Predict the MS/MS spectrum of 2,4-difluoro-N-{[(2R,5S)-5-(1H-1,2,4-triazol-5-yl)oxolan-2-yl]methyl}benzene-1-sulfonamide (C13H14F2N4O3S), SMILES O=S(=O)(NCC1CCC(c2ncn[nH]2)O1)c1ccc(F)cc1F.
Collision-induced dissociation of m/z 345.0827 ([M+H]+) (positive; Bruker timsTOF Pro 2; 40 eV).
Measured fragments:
* (83.0483,9)
* (98.0356,15)
* (108.0566,22)
* (122.0720,23)
* (129.0154,18)
* (133.0645,34)
* (134.0721,40)
* (176.9826,100)
